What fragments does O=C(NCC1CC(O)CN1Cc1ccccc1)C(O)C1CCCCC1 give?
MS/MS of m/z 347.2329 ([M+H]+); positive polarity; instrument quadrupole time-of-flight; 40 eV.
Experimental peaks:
> 30 % | 91.055
5–30 % | 347.234 190.123 172.113
≤ 5 % | 240.160 115.087 100.076 82.066 80.050
Ion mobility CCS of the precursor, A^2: 186.0
